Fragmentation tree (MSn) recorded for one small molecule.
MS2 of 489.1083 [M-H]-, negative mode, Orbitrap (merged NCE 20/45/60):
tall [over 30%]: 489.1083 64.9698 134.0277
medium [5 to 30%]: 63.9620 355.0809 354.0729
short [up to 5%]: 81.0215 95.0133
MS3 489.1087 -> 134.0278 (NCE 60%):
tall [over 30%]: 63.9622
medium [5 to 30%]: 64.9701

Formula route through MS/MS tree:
C24H20F3N2O4S- -(C20H12F3NO2)-> C4H8NO2S-
State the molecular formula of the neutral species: C24H21F3N2O4S. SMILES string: O=c1ccc(S(=O)(=O)N2CCCC2)cn1CC(=O)c1ccc(-c2cccc(C(F)(F)F)c2)cc1. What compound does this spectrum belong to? TBOPP.
